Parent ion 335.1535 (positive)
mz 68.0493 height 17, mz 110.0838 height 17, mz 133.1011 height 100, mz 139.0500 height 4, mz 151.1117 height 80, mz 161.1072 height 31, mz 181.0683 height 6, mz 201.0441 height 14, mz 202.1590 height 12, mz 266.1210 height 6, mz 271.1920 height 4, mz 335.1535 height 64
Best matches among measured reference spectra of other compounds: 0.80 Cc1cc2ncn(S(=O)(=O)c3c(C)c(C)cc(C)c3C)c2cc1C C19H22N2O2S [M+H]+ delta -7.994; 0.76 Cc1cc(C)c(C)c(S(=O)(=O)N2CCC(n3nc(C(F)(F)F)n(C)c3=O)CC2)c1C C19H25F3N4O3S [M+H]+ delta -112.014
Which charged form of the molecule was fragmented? [M+H]+
Possible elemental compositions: C16H22N4O2S (-0.4 ppm), C16H28ClO3P (-0.7 ppm), C11H23ClN8S (+2.2 ppm); 26 CHNOPSFCl formulas within 5 ppm
Best-fit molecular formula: C16H22N4O2S
Deduced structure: Cc1cc(C)c(C)c(S(=O)(=O)N2CCC(n3ccnn3)C2)c1C
Which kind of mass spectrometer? Orbitrap ID-X
Collision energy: NCE 20
